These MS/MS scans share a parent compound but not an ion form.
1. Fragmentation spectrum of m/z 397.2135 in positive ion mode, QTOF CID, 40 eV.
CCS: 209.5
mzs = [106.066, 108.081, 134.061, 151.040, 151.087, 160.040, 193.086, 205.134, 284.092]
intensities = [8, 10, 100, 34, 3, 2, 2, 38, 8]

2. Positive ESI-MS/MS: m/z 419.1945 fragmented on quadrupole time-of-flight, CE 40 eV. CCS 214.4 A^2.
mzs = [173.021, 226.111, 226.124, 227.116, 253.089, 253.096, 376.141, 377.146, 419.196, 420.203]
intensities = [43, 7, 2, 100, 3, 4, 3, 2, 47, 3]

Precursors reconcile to 396.2062 from 397.2135 as [M+H]+, 396.2053 from 419.1945 as [M+Na]+.
Q: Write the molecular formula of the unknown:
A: C23H28N2O4
Q: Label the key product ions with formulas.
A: from the [M+Na]+ precursor, 253.096 C15H13N2O2+, 227.116 C12H16N2NaO+, 173.021 C8H6NaO3+
Q: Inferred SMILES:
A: COc1ccc(C(=O)Nc2cc(C(=O)NCC3CC3)ccc2C)c(OC(C)C)c1
